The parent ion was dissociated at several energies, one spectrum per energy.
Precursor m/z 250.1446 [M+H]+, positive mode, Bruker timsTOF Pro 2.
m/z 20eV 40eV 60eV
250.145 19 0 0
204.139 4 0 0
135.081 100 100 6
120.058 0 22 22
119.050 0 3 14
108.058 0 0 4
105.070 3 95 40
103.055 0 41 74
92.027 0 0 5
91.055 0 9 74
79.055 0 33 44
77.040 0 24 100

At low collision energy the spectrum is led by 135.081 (C9H11O+); at high energy, 77.040 (C6H5+) takes over.
fragments: 135.081 C9H11O+; 120.058 C8H8O+; 119.050 C8H7O+; 105.070 C8H9+; 103.055 C8H7+; 91.055 C7H7+; 79.055 C6H7+; 77.040 C6H5+
formula: C14H19NO3
smiles: COc1ccc(CCN2CCCC2C(=O)O)cc1
